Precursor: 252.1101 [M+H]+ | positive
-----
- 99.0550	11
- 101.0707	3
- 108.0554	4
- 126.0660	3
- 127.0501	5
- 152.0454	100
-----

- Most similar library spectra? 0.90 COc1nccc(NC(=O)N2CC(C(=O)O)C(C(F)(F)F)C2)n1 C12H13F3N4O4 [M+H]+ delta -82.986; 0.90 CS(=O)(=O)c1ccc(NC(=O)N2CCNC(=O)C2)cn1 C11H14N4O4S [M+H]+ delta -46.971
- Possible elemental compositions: C9H18ClN3O3 (-3.4 ppm), C10H13N5O3 (+3.9 ppm), C8H15F2N5S (+4.8 ppm); 5 CHNOPSFCl formulas within 5 ppm
- What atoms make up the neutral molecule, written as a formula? C10H13N5O3
- What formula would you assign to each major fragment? 152.0454 C6H6N3O2+, 127.0501 C5H7N2O2+, 108.0554 C5H6N3+, 99.0550 C4H7N2O+
- Structure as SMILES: COc1nccc(NC(=O)N2CCNC(=O)C2)n1
- Which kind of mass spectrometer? Orbitrap ID-X
- Which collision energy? 30% (normalized)
